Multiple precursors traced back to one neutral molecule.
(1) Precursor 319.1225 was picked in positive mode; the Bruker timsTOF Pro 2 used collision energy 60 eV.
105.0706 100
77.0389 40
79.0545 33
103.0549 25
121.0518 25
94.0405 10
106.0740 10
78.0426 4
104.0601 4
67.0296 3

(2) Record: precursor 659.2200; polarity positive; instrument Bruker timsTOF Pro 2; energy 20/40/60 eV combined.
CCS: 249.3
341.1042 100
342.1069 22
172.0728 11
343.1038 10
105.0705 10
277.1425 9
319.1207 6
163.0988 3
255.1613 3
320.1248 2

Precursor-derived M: 318.1152 from 319.1225 as [M+H]+; 318.1154 from 659.2200 as [2M+Na]+.
Question: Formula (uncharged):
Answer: C15H18N4O2S
Question: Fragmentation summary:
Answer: from the [M+H]+ precursor, 105.0706 C8H9+; 103.0549 C8H7+; 94.0405 C4H4N3+; 79.0545 C6H7+; 77.0389 C6H5+
Question: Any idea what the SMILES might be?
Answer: Cc1ccccc1CS(=O)(=O)Nc1nn(C(C)C)cc1C#N
